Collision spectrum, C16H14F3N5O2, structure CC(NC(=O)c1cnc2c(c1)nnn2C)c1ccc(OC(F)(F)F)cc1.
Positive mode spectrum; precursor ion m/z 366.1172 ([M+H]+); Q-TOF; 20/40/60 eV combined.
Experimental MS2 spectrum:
366.1186 100 C16H15F3N5O2+
178.0730 70
133.0513 17 C6H5N4+
78.0342 8
103.0548 8
105.0452 5
163.0620 4
135.0665 4 C6H7N4+
Ion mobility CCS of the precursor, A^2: 189.2
